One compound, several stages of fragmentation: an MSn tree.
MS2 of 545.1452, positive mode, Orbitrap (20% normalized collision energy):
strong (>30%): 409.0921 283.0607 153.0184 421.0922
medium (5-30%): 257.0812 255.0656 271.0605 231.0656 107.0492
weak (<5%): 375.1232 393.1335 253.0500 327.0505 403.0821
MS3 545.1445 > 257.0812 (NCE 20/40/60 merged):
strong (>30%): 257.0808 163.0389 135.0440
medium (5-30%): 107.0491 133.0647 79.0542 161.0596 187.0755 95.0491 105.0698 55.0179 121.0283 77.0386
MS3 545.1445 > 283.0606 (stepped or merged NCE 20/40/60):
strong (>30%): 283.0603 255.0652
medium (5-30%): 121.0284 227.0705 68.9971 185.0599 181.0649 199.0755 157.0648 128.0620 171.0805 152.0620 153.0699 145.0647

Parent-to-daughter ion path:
C30H25O10+ -(C15H12O6)-> C15H13O4+
C30H25O10+ -(C14H14O5)-> C16H11O5+
Note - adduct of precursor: [M+H]+
Chemical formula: C30H24O10
What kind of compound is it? Phenylpropanoids and polyketides > Flavonoids > Biflavonoids and polyflavonoids
Tentative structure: O=C1c2c(O)cc(O)cc2OC(c2ccc(O)cc2)C1c1c(O)cc(O)c2c1OC(c1ccc(O)cc1)C(O)C2
